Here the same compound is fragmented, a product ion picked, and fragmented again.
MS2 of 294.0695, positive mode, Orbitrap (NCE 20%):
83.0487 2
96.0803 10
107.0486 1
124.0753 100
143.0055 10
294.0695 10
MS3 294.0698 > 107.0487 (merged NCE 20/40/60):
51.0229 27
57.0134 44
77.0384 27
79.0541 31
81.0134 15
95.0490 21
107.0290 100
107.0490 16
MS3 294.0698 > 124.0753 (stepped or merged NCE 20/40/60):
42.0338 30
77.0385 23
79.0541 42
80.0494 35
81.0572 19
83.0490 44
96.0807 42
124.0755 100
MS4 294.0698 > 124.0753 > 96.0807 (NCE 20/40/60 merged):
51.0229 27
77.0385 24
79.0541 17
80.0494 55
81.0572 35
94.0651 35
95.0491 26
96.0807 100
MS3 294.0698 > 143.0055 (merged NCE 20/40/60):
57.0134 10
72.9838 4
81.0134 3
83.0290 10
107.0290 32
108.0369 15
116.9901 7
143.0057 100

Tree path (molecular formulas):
C15H14ClFNO2+ -(C8H7ClFNO)-> C7H7O+
C15H14ClFNO2+ -(C8H4ClFO)-> C7H10NO+ -(CO)-> C6H10N+
C15H14ClFNO2+ -(C8H9NO2)-> C7H5ClF+
adduct: [M+H-H2O]+
formula: C15H15ClFNO3
smiles: c1cc(F)c(CC(=O)NCC(C)(O)c2ccco2)c(Cl)c1
